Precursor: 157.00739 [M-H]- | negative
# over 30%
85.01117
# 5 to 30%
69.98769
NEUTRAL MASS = 158.0150
FORMULA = C5H6N2O2S
GROUPS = carboxylic acid
SMILES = n1nsc(C(=O)O)c1CC
INSTRUMENT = Orbitrap ID-X
COLLISION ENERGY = stepped or merged NCE 15/20/60
